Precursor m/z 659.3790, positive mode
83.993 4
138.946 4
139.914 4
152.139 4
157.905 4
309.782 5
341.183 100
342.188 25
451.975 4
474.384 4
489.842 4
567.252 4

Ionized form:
[2M+Na]+
Molecular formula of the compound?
C18H26N2O3
RDBE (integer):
7
Which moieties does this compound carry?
urea; benzene ring
Translate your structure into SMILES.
c1cc(CNC(=O)N2CCC23CCOC3)c(C)cc1OCCC
Instrument:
Bruker timsTOF Pro 2
Collision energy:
40 eV
Collision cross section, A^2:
246.5
